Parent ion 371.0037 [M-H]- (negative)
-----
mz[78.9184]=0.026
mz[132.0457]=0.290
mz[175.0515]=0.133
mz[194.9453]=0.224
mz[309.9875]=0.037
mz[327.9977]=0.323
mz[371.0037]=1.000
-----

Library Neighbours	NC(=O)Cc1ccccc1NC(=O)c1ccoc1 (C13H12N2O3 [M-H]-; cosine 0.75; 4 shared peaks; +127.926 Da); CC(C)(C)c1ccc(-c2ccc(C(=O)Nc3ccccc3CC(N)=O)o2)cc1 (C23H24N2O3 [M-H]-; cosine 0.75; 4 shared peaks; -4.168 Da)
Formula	C17H13BrN2O3
Fragments	327.9977 C16H11BrNO2-; 309.9875 C16H9BrNO-; 194.9453 C8H4BrO-; 175.0515 C9H7N2O2-; 132.0457 C8H6NO-
Diagnostic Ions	78.9184 = bromide
Name	7-bromo-N-[2-(carbamoylmethyl)phenyl]-1-benzofuran-2-carboxamide
Smiles	NC(=O)Cc1ccccc1NC(=O)c1cc2cccc(Br)c2o1
Instrument	Bruker timsTOF Pro 2
Collision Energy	20 eV
Ccs	178.2
